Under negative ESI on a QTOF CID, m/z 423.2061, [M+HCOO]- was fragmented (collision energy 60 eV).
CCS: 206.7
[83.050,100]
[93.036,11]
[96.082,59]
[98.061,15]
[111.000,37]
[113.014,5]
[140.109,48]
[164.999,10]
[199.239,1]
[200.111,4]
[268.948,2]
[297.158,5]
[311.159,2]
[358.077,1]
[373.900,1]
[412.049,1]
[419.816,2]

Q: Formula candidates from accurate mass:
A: C17H32FN2O4P (-1.3 ppm), C21H31ClN2O2 (+1.3 ppm), C19H27FN4O3 (+3.1 ppm), C16H32Cl2N6 (+3.6 ppm), C12H24F2N10O2 (+7.2 ppm); 50 CHNOPSFCl formulas within 10 ppm
Q: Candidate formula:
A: C21H31ClN2O2
Q: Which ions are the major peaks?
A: 140.109 C8H14NO-, 111.000 C6H4Cl-, 98.061 C5H8NO-, 96.082 C6H10N-, 83.050 C5H7O-
Q: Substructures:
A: alcohol; urea; benzene ring; piperidine; aryl chloride
Q: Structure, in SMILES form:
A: C1CC(O)(C2CC2)CCN1C(=O)NC(CC(C)(C)C)c1ccc(Cl)cc1
